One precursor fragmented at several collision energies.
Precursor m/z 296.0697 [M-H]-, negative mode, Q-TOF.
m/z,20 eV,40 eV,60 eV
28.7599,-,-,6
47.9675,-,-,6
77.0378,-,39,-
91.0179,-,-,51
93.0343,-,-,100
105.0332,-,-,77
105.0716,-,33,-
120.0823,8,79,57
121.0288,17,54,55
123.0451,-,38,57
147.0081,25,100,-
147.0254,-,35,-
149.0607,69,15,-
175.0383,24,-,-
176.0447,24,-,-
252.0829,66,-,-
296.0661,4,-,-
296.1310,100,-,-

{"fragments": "176.0447 C10H8O3-, 175.0383 C10H7O3-, 147.0081 C8H3O3-, 123.0451 C7H7O2-, 121.0288 C7H5O2-, 105.0332 C7H5O-, 93.0343 C6H5O-, 91.0179 C6H3O-", "formula": "C14H16ClNO4", "smiles": "CC(OCC1CC1)C(=O)Nc1ccc(Cl)c(C(=O)O)c1", "name": "2-chloro-5-[2-(cyclopropylmethoxy)propanamido]benzoic acid"}
